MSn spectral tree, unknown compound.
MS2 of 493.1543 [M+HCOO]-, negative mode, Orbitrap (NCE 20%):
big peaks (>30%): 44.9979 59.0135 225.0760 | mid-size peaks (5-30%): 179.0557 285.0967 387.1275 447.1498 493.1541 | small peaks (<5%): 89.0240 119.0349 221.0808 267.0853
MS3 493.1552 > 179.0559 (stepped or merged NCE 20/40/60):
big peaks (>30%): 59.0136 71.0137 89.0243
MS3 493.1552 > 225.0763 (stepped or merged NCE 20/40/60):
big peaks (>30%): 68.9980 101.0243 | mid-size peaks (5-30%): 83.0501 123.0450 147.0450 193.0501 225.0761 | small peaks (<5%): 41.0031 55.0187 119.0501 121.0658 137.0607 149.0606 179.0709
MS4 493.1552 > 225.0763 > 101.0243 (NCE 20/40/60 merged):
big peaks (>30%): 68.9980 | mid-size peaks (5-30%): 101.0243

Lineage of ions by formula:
C20H29O14- -(C14H18O8)-> C6H11O6-
C20H29O14- -(C9H16O9)-> C11H13O5- -(C7H8O2)-> C4H5O3-
1. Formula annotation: C19H28O12
2. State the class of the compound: Prenol lipids / Terpene glycosides
3. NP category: Terpenoids; Monoterpenoids; Iridoids monoterpenoids
4. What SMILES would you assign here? C1=C(C(=O)OC)C2C(O)CC(C)(OC(C)=O)C2C(OC2OC(CO)C(O)C(O)C2O)O1
